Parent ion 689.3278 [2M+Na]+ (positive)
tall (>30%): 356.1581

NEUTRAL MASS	333.1689
FORMULA	C17H23N3O4
FRAGMENTS	356.1581 C17H23N3NaO4+
INSTRUMENT	Bruker timsTOF Pro 2
COLLISION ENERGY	20/40/60 eV combined
CCS	251.8
